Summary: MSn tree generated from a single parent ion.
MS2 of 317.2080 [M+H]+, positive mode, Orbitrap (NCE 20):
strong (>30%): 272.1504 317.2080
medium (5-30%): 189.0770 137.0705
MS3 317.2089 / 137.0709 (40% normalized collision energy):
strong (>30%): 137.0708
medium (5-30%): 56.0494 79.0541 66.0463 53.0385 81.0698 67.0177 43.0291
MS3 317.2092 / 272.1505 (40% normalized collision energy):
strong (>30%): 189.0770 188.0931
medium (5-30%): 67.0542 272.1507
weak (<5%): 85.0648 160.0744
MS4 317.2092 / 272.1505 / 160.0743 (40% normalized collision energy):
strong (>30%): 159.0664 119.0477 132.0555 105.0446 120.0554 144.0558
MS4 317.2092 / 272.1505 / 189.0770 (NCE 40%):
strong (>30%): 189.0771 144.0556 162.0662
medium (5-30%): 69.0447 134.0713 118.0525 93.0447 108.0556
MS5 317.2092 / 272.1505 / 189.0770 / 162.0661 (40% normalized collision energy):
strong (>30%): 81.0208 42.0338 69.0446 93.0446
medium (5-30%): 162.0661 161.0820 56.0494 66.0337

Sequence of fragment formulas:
C16H25N6O+, minus C9H16N4 gives C7H9N2O+
C16H25N6O+, minus C2H7N gives C14H18N5O+, minus C6H10NO gives C8H8N4+
C16H25N6O+, minus C2H7N gives C14H18N5O+, minus C5H9N gives C9H9N4O+, minus CHN gives C8H8N3O+
formula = C16H24N6O
smiles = C(=O)(NC1CCCC1N(C)C)c1c(C)nn(C)c1-n1cccn1
